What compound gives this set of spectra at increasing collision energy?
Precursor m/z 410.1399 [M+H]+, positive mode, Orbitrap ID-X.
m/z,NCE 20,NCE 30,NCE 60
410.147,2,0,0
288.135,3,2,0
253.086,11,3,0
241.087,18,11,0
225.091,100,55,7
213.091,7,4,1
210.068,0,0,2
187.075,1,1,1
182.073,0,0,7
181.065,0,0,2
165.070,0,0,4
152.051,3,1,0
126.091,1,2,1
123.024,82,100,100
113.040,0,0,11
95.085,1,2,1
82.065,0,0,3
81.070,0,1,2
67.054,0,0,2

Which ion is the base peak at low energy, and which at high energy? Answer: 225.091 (C15H13O2+) and 123.024 (C7H4FO+), respectively.
1. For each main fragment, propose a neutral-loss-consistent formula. 253.086 C16H13O3+, 225.091 C15H13O2+, 123.024 C7H4FO+
2. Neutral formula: C23H20FNO5
3. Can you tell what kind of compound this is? Benzenoids / Naphthalenes
4. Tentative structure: c1cc(F)ccc1C(=O)N1CC(COc2ccc3cc(OC)ccc3c2)(C(=O)O)C1
